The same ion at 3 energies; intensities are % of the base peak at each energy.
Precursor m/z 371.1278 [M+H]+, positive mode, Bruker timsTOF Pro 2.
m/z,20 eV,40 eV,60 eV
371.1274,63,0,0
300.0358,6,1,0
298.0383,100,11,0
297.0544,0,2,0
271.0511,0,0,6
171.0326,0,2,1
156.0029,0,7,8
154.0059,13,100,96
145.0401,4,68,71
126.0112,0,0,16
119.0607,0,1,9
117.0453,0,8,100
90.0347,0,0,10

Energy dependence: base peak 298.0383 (C15H9ClN3O2+) at low CE -> 117.0453 (C7H5N2+) at high CE.
Question: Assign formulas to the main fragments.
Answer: 298.0383 C15H9ClN3O2+, 154.0059 C7H5ClNO+, 145.0401 C8H5N2O+, 126.0112 C6H5ClN+, 117.0453 C7H5N2+
Question: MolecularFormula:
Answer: C19H19ClN4O2
Question: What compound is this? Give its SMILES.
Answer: CC(C)CNC(=O)c1ccc(NC(=O)c2cnc3cc[nH]c3c2)cc1Cl
